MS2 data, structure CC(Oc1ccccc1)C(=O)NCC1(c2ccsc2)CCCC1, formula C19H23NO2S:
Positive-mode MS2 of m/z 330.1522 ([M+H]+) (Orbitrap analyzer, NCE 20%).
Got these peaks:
30-100%: m/z 97.0103 [C5H5S+]	121.0645 [C8H9O+]	165.0731 [C10H13S+]	166.0862 [C9H12NO2+]	330.1529 [C19H24NO2S+]
5-30%: m/z 98.0960 [C6H12N+]	150.0912 [C9H12NO+]	236.1109 [C13H18NOS+]
